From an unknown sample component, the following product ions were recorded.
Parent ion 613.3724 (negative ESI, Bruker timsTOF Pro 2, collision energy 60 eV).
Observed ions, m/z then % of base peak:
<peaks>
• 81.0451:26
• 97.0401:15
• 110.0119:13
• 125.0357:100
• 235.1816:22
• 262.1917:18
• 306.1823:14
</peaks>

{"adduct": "[2M-H]-", "neutral_mass": "307.1896", "formula": "C16H25N3O3", "smiles": "CC(C)CCC1CCCC1NC(=O)c1cc(C(=O)O)nn1C"}
